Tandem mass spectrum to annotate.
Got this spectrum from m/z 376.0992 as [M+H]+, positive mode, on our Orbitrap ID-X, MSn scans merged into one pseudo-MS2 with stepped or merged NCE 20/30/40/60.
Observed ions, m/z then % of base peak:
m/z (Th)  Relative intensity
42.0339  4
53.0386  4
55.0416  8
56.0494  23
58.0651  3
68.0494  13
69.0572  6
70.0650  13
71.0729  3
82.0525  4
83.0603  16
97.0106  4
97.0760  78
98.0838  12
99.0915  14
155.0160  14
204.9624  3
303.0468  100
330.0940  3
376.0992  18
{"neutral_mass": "375.0923", "precursor_ion": "C14H22N3O5S2+", "fragments": "303.0468 C11H15N2O4S2+, 99.0915 C5H11N2+, 97.0760 C5H9N2+, 83.0603 C4H7N2+, 56.0494 C3H6N+", "formula": "C14H21N3O5S2", "rdbe": "6", "groups": "carboxylic acid; amide; tertiary amine; sulfonamide; piperazine; thiophene", "smiles": "c1c(C(=O)O)sc(C)c1S(=O)(=O)N1CCN(CC(=O)NCC)CC1"}
